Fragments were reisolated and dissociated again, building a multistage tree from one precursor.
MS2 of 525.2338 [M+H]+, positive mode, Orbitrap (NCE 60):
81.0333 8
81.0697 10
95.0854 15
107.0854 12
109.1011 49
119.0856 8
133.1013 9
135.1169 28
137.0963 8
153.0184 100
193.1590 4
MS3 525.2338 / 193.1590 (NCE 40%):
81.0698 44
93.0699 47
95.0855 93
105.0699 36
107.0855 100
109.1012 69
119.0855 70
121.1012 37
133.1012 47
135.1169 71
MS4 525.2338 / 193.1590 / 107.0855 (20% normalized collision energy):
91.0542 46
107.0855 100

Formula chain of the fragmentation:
C26H37O11+, minus C13H16O10 gives C13H21O+, minus C5H10O gives C8H11+
Question: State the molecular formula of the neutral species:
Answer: C26H36O11
Question: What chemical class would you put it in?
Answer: Lipids and lipid-like molecules > Fatty Acyls > Fatty acyl glycosides
Question: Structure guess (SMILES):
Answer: CC1=CC(=O)CC(C)(C)C1CCC(C)OC1OC(COC(=O)c2cc(O)c(O)c(O)c2)C(O)C(O)C1O
